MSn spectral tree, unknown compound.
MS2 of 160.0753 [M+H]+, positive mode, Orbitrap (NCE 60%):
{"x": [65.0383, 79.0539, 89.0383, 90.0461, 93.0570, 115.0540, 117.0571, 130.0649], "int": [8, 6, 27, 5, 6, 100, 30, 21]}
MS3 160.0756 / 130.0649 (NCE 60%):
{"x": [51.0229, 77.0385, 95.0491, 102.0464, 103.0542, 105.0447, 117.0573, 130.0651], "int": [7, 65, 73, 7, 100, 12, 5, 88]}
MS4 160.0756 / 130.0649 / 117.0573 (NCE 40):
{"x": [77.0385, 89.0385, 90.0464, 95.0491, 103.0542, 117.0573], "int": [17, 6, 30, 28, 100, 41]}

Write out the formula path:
C10H10NO+, minus CH2O gives C9H8N+, minus CH gives C8H7N+
Question: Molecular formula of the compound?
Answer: C10H9NO
Question: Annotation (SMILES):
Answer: Nc1cccc(-c2ccco2)c1
Question: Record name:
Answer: 3-(furan-2-yl)aniline
